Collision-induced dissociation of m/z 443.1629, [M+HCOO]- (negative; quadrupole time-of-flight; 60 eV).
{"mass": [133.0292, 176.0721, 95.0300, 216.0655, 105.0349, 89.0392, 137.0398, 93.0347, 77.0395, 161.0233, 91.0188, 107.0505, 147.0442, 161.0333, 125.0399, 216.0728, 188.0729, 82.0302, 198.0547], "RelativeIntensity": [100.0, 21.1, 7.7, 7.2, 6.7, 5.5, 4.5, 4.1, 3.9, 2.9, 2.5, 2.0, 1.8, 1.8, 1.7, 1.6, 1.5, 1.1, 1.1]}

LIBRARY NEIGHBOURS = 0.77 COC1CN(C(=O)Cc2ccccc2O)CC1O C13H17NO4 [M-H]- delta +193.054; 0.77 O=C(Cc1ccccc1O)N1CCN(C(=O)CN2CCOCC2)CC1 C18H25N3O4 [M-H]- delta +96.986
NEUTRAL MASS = 398.1642
CANDIDATE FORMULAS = C16H31ClN2O5S (+1.2 ppm), C22H23FN2O4 (+1.3 ppm), C15H32ClN4O2PS (-6.3 ppm); 117 CHNOPSFCl formulas within 10 ppm
FORMULA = C22H23FN2O4
FRAGMENTS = 216.0655 C12H10NO3-; 176.0721 C10H10NO2-; 133.0292 C8H5O2-; 105.0349 C7H5O-; 95.0300 C6H4F-
SMILES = O=C(NC1CC1)c1cccc(OCC(=O)N2CCOC(c3ccc(F)cc3)C2)c1
